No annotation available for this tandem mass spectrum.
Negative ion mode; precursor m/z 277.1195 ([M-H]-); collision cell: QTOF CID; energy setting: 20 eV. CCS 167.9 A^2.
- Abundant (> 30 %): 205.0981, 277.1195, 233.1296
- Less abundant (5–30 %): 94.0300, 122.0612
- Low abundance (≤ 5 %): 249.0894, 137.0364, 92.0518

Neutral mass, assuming [M-H]-: 277.1195 + 1.0073 = 278.1268 Da.
My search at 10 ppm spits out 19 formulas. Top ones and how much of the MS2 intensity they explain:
C14H18N2O4 +0.4 ppm, 99%
C9H19ClN6O2 +3.5 ppm, 98%
C8H19N6O3P +4.1 ppm, 98%
In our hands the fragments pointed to C14H18N2O4: +0.4 ppm, RDBE 7.
Subformula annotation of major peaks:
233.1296 C13H17N2O2-, loss of carbon dioxide (CO2)
205.0981 C11H13N2O2-, loss of C3H4O2
122.0612 C7H8NO-, loss of C7H9NO3
94.0300 C5H4NO-, loss of C9H13NO3
Hit: 1-(2-ethoxypyridine-3-carbonyl)piperidine-3-carboxylic acid, C14H18N2O4, CCOc1ncccc1C(=O)N1CCCC(C(=O)O)C1
